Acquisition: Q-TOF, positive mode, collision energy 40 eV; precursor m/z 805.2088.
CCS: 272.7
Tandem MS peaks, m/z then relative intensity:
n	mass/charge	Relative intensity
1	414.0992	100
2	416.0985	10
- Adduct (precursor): [2M+Na]+
- Formula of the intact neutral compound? C19H21NO6S
